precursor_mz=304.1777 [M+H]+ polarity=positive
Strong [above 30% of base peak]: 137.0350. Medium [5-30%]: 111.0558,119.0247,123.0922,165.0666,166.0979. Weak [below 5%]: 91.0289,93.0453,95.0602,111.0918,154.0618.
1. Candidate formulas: C10H24F3N5S (-0.1 ppm), C13H26N3O3P (-2.5 ppm), C15H21N5O2 (+3.0 ppm), C10H22ClN9 (+5.8 ppm); 15 CHNOPSFCl formulas within 10 ppm
2. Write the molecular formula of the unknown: C15H21N5O2
3. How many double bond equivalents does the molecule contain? 8
4. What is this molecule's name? 1-(6-ethoxypyridin-3-yl)-3-[(3-ethyl-1-methyl-1H-pyrazol-4-yl)methyl]urea
5. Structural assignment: CCOc1ccc(NC(=O)NCc2cn(C)nc2CC)cn1
6. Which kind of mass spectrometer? Bruker timsTOF Pro 2
7. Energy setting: 40 eV
8. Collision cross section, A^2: 179.9
